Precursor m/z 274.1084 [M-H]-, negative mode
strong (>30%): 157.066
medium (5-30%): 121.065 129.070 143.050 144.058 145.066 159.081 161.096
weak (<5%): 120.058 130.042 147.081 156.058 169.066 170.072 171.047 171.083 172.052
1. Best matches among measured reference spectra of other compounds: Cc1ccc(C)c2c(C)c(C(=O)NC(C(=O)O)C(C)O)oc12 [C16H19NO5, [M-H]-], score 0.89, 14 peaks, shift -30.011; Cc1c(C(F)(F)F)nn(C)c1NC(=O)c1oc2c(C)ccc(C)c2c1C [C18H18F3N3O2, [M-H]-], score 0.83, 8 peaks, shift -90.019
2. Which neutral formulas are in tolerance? C15H17NO4 (-0.3 ppm), C16H13N5 (-5.2 ppm), C13H22FNS2 (-7.6 ppm); 19 CHNOPSFCl formulas within 10 ppm
3. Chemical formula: C15H17NO4
4. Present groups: carboxylic acid; amide; benzene ring; furan
5. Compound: (2S)-2-[(3,4,7-trimethyl-1-benzofuran-2-yl)formamido]propanoic acid
6. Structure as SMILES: Cc1ccc(C)c2c(C)c(C(=O)NC(C)C(=O)O)oc12
7. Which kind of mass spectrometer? Bruker timsTOF Pro 2
8. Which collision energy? 60 eV
9. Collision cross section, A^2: 173.1
